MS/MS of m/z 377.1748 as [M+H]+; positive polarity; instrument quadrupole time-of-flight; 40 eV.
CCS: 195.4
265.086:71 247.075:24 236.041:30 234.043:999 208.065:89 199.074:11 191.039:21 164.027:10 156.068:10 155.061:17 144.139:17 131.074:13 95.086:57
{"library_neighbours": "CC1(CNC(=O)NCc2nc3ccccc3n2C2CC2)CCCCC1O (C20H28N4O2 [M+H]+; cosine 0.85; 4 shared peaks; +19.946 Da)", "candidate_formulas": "C11H23F3N6O5 (-1.8 ppm), C19H25ClN4O2 (+2.4 ppm), C15H27F3O7 (-8.9 ppm); 95 CHNOPSFCl formulas within 10 ppm", "formula": "C19H25ClN4O2", "fragments": "265.086 C12H14ClN4O+, 234.043 C11H9ClN3O+, 208.065 C10H11ClN3+, 95.086 C7H11+", "groups": "alcohol, urea, benzene ring, pyrazole, aryl chloride", "smiles": "C1CC(CO)CCC1N(C)C(=O)Nc1nn(-c2ccccc2Cl)cc1C", "name": "3-[1-(2-chlorophenyl)-4-methyl-1H-pyrazol-3-yl]-1-[4-(hydroxymethyl)cyclohexyl]-1-methylurea"}
